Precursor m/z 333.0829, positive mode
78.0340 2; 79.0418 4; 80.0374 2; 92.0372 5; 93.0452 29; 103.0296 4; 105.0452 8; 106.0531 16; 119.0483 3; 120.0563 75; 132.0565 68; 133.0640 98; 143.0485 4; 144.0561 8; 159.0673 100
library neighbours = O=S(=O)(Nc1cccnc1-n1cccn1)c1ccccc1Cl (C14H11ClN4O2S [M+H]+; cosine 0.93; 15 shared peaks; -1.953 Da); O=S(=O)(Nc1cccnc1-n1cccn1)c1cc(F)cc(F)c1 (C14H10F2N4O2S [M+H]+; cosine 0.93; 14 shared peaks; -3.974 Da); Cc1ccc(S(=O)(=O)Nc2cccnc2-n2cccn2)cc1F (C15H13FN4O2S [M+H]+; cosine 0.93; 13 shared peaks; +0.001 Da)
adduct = [M+H]+
neutral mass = 332.0743
candidate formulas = C10H16F4N4S2 (+1.1 ppm), C10H16F3N2O5P (+2.2 ppm), C9H15F3N4O4S (-3.0 ppm), C9H12F4N4O5 (+3.7 ppm), C15H13FN4O2S (+3.9 ppm); 90 CHNOPSFCl formulas within 10 ppm
formula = C15H13FN4O2S
fragments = 144.0561 C8H6N3+, 93.0452 C5H5N2+, 92.0372 C5H4N2+
smiles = Cc1ccc(F)c(S(=O)(=O)Nc2cccnc2-n2cccn2)c1
instrument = Bruker timsTOF Pro 2
collision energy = 60 eV
